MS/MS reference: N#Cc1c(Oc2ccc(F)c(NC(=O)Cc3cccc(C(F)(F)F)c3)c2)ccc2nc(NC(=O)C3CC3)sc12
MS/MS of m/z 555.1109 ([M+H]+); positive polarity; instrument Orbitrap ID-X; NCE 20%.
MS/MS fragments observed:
| m/z | rel. int. | ion |
|---|---|---|
| 69.0333 | 100 | C4H5O+ |
| 301.0571 | 13 |  |
| 369.0825 | 47 |  |
| 487.0857 | 32 | C23H15F4N4O2S+ |
| 555.1128 | 25 | C27H19F4N4O3S+ |
